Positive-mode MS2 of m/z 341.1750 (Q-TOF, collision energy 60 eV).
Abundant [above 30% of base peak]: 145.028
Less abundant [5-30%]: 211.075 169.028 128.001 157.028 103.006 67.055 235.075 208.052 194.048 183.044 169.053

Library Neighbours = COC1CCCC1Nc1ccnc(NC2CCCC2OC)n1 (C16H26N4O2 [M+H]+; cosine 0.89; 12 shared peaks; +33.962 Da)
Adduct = [M+H]+
Formula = C16H25ClN4O2
Precursor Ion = C16H26ClN4O2+
Fragments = 194.048 C9H9ClN3+, 157.028 C5H6ClN4+, 145.028 C4H6ClN4+, 128.001 C4H3ClN3+, 67.055 C5H7+
Smiles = COC1CCCC1Nc1ncc(Cl)c(NC2CCCC2OC)n1
